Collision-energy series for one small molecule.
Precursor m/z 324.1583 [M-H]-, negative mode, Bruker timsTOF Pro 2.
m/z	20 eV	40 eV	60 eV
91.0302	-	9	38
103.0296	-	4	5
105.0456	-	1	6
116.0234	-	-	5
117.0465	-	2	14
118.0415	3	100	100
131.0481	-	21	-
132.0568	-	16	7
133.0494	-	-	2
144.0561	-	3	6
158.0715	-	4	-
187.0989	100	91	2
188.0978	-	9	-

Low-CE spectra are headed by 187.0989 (C10H11N4-); high-CE spectra are headed by 118.0415 (C6H4N3-).
formula: C16H19N7O
smiles: Cn1nccc1CNC(=O)N1CCN(c2ccc(C#N)cn2)CC1
